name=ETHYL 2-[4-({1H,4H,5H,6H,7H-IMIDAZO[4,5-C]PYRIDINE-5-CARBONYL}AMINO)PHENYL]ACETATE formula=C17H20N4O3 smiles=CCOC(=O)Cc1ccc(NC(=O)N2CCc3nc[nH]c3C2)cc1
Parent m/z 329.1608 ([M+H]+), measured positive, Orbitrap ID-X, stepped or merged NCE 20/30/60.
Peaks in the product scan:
| m/z | intensidad | asignación |
| --- | --- | --- |
| 80.049 | 282 | C5H6N+ |
| 81.044 | 43 | C4H5N2+ |
| 83.060 | 138 | C4H7N2+ |
| 95.060 | 764 | C5H7N2+ |
| 97.076 | 33 | C5H9N2+ |
| 106.065 | 85 | C7H8N+ |
| 107.060 | 498 | C6H7N2+ |
| 123.055 | 62 |  |
| 124.087 | 594 | C6H10N3+ |
| 149.071 | 34 | C8H9N2O+ |
| 150.066 | 999 | C7H8N3O+ |
| 329.161 | 698 | C17H21N4O3+ |
